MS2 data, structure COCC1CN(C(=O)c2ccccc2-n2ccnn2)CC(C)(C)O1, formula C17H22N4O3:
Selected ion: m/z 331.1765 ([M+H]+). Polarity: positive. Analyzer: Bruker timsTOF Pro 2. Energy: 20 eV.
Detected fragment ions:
71.0497 : 2, 84.0811 : 2, 116.0500 : 10, 142.0869 : 5, 144.0446 : 37, 146.0604 : 18, 172.0507 : 35, 172.1123 : 4, 184.1338 : 7, 188.1073 : 7, 215.1185 : 5, 271.1443 : 2, 285.1603 : 2, 299.1507 : 2, 303.1706 : 100, 331.1767 : 14
CCS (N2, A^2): 175.8
